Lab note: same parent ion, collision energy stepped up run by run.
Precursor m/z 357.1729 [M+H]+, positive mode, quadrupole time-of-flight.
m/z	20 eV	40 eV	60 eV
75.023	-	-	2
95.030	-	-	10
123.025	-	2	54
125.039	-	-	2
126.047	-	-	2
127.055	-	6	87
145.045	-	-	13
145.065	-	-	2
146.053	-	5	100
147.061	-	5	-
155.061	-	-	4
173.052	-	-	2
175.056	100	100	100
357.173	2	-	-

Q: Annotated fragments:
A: 175.056 C11H8FO+; 146.053 C10H7F+; 145.045 C10H6F+; 127.055 C10H7+
Q: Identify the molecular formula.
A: C19H21FN4O2
Q: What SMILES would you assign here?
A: COC1CN(Cc2ccc(-c3ccccc3F)o2)CC1c1cn(C)nn1
